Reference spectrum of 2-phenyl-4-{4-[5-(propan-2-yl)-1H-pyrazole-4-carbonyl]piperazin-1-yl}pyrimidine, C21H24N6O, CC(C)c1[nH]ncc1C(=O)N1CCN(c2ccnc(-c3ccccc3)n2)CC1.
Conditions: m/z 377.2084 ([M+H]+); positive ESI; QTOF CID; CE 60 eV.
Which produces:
strong (>30%): 137.0717 198.1035
medium (5-30%): 135.0562 206.1295 119.0612 184.0880 109.0409 155.0611
